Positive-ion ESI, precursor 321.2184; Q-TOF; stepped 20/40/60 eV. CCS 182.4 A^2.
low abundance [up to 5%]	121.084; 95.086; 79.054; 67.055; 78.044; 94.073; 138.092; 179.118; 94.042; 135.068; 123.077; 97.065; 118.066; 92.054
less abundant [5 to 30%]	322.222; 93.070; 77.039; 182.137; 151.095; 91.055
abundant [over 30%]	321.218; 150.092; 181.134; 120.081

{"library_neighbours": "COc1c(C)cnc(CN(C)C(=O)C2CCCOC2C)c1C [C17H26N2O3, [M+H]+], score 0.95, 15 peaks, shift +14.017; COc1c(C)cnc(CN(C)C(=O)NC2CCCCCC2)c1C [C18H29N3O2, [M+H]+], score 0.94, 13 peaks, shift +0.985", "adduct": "[M+H]+", "formula": "C18H28N2O3", "fragments": "181.134 C10H17N2O+, 150.092 C9H12NO+, 120.081 C8H10N+, 93.070 C7H9+, 77.039 C6H5+", "rdbe": "6", "smiles": "CN(Cc1ncc(C)c(OC)c1C)C(=O)CCC1CCOCC1"}
